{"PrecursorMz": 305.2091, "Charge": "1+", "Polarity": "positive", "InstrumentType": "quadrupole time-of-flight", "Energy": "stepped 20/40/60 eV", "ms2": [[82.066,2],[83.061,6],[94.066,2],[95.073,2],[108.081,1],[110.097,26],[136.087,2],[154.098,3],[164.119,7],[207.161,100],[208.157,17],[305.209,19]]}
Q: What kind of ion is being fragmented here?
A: [M+H]+
Q: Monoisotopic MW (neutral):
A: 304.2012
Q: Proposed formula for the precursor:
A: C15H25N6O+
Q: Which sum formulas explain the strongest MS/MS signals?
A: 207.161 C11H19N4+; 164.119 C9H14N3+; 110.097 C7H12N+; 83.061 C4H7N2+
Q: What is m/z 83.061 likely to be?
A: C4H7N2+
Q: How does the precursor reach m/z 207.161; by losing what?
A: C4H6N2O
Q: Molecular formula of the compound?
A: C15H24N6O
Q: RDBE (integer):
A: 7
Q: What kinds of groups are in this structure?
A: tertiary amine, piperidine
Q: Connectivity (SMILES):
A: CCc1noc(CN2CCCC(Cn3nc(C)nc3C)C2)n1
